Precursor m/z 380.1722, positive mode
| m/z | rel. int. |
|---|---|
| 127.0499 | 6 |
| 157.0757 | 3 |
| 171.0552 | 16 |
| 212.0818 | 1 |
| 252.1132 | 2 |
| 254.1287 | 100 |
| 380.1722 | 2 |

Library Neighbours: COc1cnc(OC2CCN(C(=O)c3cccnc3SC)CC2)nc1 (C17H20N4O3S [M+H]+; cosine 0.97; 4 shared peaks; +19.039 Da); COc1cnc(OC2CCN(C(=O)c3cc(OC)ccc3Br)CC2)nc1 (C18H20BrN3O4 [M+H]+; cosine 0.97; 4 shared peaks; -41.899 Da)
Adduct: [M+H]+
Candidate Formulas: C20H21N5O3 (+1.3 ppm), C17H28ClF2N3S (-3.0 ppm), C16H25F3N3O2P (+3.4 ppm); 41 CHNOPSFCl formulas within 5 ppm
Formula: C20H21N5O3
Precursor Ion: C20H22N5O3+
Fragments: 254.1287 C15H16N3O+; 171.0552 C10H7N2O+; 127.0499 C5H7N2O2+
Smiles: COc1cnc(OC2CCN(C(=O)c3cccc(-n4cccn4)c3)CC2)nc1
Instrument: Orbitrap ID-X
Collision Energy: NCE 20%
